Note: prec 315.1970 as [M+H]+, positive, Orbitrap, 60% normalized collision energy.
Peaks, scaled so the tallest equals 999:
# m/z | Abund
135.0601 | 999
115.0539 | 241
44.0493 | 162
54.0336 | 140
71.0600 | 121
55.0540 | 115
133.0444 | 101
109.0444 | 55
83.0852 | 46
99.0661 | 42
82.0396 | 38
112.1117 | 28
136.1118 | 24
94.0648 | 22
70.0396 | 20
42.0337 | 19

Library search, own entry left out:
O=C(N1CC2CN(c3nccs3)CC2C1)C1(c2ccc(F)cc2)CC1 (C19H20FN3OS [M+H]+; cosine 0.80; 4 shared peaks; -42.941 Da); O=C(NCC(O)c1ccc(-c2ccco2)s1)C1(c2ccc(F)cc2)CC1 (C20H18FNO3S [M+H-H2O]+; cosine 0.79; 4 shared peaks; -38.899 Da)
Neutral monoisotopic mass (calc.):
314.1907
What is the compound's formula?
C18H23FN4
Fingerprint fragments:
109.0444 = fluorobenzyl
Q: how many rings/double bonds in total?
9
2D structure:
Fc1cccc2c1CCC2n1cc(CNC2CCCCC2)nn1
